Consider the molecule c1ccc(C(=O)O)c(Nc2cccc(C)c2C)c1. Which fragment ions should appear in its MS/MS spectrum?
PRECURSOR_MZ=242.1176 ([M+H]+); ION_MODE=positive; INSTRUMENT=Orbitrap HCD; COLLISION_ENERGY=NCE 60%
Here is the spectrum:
179.0730:4[C13H9N+] 180.0809:58[C13H10N+] 181.0883:14[C13H11N+] 208.0758:46[C14H10NO+] 209.0836:100[C14H11NO+] 222.0913:4 223.0976:3 224.1071:14[C15H14NO+]
